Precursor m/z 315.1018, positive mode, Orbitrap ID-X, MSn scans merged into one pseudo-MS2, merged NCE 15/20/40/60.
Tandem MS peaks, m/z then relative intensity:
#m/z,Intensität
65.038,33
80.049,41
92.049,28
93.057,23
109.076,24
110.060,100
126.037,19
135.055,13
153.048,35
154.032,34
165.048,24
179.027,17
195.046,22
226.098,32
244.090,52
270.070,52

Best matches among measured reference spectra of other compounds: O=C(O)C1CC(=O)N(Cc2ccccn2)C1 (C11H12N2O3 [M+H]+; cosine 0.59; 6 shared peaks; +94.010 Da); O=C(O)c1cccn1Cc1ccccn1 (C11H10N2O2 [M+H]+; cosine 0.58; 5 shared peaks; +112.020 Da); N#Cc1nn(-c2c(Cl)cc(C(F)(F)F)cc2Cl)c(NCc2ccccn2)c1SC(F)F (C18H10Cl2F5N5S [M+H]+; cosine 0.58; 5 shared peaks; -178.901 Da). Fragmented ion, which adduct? [M+H]+. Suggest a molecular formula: C14H14N6OS. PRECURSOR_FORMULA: C14H15N6OS+. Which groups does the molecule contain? amide, pyridine, thiophene. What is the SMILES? Cc1sc(-n2cnnn2)c(C(=O)NCc2ccccn2)c1C.
